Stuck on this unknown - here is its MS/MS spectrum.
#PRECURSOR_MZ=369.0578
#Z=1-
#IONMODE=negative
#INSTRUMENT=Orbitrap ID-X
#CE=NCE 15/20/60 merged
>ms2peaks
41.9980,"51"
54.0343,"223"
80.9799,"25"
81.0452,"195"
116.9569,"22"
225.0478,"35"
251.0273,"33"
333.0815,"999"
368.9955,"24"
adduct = [M+Cl]-
formula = C18H14N4OS
smiles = Cn1nccc1C(=O)Nc1ccc(-c2nc3ccccc3s2)cc1
